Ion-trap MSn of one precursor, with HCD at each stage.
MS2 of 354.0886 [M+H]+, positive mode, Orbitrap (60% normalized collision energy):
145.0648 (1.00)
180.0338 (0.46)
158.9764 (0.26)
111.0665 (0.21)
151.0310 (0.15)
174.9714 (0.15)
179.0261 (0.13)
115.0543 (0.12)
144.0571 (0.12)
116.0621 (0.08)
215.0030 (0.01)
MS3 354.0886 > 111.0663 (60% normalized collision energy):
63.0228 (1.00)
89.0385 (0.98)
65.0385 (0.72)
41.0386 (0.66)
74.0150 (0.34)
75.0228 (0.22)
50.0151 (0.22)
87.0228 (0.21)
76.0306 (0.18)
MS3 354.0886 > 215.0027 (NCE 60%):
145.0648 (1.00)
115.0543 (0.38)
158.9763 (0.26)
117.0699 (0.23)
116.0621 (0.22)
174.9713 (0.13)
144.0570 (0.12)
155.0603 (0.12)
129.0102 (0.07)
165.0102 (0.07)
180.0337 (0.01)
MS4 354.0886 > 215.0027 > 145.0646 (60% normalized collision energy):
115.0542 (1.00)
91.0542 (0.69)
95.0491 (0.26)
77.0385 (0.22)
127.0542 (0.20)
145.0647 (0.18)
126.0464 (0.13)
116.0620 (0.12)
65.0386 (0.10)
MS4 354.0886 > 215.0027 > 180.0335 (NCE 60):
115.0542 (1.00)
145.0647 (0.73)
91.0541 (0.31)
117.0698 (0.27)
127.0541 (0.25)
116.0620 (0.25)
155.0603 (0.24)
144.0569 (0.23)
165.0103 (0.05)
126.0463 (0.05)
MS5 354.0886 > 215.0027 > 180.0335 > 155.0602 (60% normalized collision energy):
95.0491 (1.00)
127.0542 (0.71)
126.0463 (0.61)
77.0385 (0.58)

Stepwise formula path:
C15H18Cl2N5O+ -(C11H11Cl2NO)-> C4H7N4+
C15H18Cl2N5O+ -(C5H9N5)-> C10H9Cl2O+ -(Cl2)-> C10H9O+
C15H18Cl2N5O+ -(C5H9N5)-> C10H9Cl2O+ -(Cl)-> C10H9ClO+
formula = C15H17Cl2N5O
smiles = Clc1ccc2c(c1Cl)OCCCC2NCc1nnnn1C1CC1
